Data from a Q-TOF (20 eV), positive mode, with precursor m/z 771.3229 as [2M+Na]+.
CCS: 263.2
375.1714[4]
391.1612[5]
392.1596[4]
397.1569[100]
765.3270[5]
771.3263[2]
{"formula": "C20H26N2O3S"}
